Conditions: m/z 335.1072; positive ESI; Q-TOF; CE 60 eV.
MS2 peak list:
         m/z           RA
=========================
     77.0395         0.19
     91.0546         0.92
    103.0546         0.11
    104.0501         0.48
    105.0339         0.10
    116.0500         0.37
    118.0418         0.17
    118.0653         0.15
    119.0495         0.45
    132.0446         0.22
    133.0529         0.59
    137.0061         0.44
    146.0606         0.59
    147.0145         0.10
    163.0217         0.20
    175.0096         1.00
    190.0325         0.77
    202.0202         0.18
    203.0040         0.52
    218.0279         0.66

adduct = [M+H]+
neutral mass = 334.0987
precursor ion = C16H19N2O4S+
fragments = 190.0325 C10H8NOS+, 175.0096 C9H5NOS+, 91.0546 C7H7+
diagnostic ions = 77.0395 = phenyl
formula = C16H18N2O4S
smiles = COC(=O)CC(C)NC(=O)c1csc(-c2ccccc2OC)n1
